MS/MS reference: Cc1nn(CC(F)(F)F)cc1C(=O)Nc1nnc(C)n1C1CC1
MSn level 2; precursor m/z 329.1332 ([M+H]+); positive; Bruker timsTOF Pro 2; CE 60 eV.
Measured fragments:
+++, over 30%:
191.0433 [C7H6F3N2O+]
++, 5 to 30%:
82.0296 94.0536 110.0221 121.0403 [C6H5N2O+] 171.0372 [C7H5F2N2O+]
+, up to 5%:
83.0111 [C2H2F3+] 93.0454 122.0481
